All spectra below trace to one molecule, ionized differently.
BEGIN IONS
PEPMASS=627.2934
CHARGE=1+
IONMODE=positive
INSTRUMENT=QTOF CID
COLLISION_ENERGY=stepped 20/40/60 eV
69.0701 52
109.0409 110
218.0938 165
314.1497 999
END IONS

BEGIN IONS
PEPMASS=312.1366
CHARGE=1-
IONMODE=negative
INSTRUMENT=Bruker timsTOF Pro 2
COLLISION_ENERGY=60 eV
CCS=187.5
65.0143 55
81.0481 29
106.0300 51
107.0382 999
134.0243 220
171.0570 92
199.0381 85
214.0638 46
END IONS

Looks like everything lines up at 313.1431 from 627.2934 as [2M+H]+, 313.1439 from 312.1366 as [M-H]- neutral.
{"formula": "C17H19N3O3", "fragments": "from the [2M+H]+ precursor, 314.1497 C17H20N3O3+, 218.0938 C11H12N3O2+, 109.0409 C5H5N2O+, 69.0701 C5H9+", "smiles": "n1cc(C(=O)Nc2ccc(OC(=O)C3CCCC3)cc2)cn1C", "name": "4-(1-methyl-1H-pyrazole-4-amido)phenyl cyclopentanecarboxylate"}
